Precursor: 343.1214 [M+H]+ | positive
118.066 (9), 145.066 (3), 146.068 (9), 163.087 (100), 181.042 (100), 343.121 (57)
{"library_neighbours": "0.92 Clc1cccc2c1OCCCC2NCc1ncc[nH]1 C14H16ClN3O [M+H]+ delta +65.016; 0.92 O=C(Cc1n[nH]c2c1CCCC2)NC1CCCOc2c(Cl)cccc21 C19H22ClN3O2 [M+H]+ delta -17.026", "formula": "C19H19ClN2O2", "fragments": "181.042 C10H10ClO+; 163.087 C9H11N2O+; 118.066 C8H8N+", "smiles": "O=C(NC1CCCOc2c(Cl)cccc21)C1CCc2cccnc21", "name": "N-(9-chloro-2,3,4,5-tetrahydro-1-benzoxepin-5-yl)-5H,6H,7H-cyclopenta[b]pyridine-7-carboxamide", "instrument": "Bruker timsTOF Pro 2", "collision_energy": "20 eV", "ccs": "181.3"}
